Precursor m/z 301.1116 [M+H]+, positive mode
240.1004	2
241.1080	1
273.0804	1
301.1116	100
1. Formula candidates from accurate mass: C15H16N4OS (-0.5 ppm), C16H22Cl2O (-1.5 ppm), C9H19Cl2FN6 (+3.6 ppm); 20 CHNOPSFCl formulas within 5 ppm
2. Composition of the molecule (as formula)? C15H16N4OS
3. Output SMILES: CCOc1ccc(-c2ccc3nnc(SCC)n3n2)cc1
4. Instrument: Orbitrap ID-X
5. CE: NCE 20
